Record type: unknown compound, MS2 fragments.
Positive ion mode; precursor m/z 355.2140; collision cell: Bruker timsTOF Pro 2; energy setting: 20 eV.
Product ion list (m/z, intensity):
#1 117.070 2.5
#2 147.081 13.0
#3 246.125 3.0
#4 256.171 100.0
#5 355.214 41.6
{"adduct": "[M+H]+", "formula": "C20H26N4O2", "smiles": "Cn1c(C2C(C3CC3)CCN2Cc2cccc3c2CCOC3)n[nH]c1=O"}
